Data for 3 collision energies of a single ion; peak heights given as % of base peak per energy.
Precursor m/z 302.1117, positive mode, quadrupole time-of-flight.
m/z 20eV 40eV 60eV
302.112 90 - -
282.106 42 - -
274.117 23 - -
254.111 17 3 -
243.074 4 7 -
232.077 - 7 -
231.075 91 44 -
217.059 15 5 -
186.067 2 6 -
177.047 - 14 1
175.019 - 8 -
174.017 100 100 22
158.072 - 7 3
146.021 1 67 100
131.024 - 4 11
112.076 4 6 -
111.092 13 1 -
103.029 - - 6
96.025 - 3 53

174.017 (C7H3F3NO+) dominates at low energy and 146.021 (C6H3F3N+) at high energy.
Ion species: [M+H]+
Annotate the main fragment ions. 282.106 C13H14F2N3O2+, 274.117 C12H15F3N3O+, 231.075 C10H10F3N2O+, 217.059 C9H8F3N2O+, 174.017 C7H3F3NO+, 146.021 C6H3F3N+, 131.024 C7H3N2O+, 111.092 C6H11N2+
From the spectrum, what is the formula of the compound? C13H14F3N3O2
Can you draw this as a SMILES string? CC1C(=O)N(C)CCN1C(=O)c1cccnc1C(F)(F)F
